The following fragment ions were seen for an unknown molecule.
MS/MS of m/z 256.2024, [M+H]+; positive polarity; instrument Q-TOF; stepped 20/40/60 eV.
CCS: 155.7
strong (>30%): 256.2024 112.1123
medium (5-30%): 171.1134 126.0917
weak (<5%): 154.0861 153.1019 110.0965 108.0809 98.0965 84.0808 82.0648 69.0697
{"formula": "C13H25N3O2", "name": "3-hydroxy-1-[2-(piperidin-1-yl)ethyl]piperidine-3-carboxamide", "smiles": "C1CCCCN1CCN1CCCC(O)(C(N)=O)C1"}
